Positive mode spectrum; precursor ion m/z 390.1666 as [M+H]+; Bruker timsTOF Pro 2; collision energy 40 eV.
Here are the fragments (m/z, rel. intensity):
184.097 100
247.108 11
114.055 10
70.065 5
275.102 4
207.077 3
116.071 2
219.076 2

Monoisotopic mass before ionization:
389.1587
Which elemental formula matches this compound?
C19H23N3O6
Structure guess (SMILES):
COc1cc2ncn(CCCC(=O)N3CCCC3C(=O)O)c(=O)c2cc1OC
